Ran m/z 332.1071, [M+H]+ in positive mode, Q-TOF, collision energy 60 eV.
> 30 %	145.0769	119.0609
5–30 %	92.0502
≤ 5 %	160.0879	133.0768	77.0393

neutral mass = 331.0991
candidate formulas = C16H17N3O3S (+2.3 ppm), C13H21ClF3NOS (+4.2 ppm), C9H18FN3O9 (-8.7 ppm); 67 CHNOPSFCl formulas within 10 ppm
formula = C16H17N3O3S
fragments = 160.0879 C9H10N3+, 145.0769 C9H9N2+, 133.0768 C8H9N2+, 119.0609 C7H7N2+
smiles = COc1ccc(S(=O)(=O)NCc2cn3ccc(C)cc3n2)cc1
name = 4-methoxy-N-({7-methylimidazo[1,2-a]pyridin-2-yl}methyl)benzene-1-sulfonamide
